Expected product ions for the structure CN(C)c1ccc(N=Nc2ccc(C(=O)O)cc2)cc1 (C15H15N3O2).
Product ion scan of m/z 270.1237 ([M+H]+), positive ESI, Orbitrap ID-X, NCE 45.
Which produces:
strong (>30%): 65.0384 120.0809 121.0887 149.0348
medium (5-30%): 93.0334 95.0491 111.0441 121.0285 133.0762 134.0840
